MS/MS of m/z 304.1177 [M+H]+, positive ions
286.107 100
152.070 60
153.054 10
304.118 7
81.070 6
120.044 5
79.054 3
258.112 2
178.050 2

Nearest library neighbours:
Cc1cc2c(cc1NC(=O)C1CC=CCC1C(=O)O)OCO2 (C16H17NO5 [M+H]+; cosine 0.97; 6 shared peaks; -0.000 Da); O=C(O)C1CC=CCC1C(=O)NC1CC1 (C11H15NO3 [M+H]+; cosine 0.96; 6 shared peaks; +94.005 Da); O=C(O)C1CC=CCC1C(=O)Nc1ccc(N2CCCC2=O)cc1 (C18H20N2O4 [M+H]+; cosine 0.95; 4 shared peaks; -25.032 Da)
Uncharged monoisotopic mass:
303.1107
Based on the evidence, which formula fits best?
C16H17NO5
What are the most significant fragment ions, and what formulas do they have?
286.107 C16H16NO4+; 153.054 C8H9O3+; 152.070 C8H10NO2+
Translate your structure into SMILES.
c1cc(NC(=O)C2CC=CCC2C(=O)O)ccc1C(=O)OC
Instrument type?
Orbitrap ID-X
CE:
NCE 15
